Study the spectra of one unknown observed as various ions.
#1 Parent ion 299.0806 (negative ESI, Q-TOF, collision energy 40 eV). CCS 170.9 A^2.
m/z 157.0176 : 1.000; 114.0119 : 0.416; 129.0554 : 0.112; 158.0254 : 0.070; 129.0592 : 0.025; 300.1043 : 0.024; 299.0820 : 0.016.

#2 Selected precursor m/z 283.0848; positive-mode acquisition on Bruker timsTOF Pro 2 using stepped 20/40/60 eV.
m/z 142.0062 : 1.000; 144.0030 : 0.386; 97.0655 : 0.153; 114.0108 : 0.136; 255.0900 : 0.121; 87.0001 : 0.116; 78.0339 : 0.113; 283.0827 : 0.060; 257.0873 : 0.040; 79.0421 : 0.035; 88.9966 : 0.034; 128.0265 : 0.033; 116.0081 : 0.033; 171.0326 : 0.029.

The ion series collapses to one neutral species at 300.0879 from 299.0806 as [M-H]-, 300.0881 from 283.0848 as [M+H-H2O]+.
FORMULA	C13H17ClN2O4
FRAGMENTS	from the [M-H]- precursor, 157.0176 C6H6ClN2O-; 129.0554 C6H9O3-; 114.0119 C5H5ClN-
SMILES	Cn1cc(Cl)cc1C(=O)NCC1(C(=O)O)CCOCC1
